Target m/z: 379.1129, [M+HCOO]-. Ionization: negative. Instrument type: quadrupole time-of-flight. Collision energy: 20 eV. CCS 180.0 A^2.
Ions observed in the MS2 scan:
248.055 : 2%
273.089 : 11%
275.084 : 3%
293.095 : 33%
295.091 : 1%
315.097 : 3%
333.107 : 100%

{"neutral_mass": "334.1140", "candidate_formulas": "C14H17F3N2O4 (+2.0 ppm), C17H16F6 (-2.8 ppm), C18H23O2PS (-2.8 ppm), C13H20F5O2P (+7.8 ppm), C17H22N2OS2 (-8.0 ppm); 74 CHNOPSFCl formulas within 10 ppm", "formula": "C14H17F3N2O4", "precursor_ion": "C15H18F3N2O6-", "smiles": "CCc1occ(C(F)(F)F)c1C(=O)N1CC(O)C(CC(N)=O)C1"}
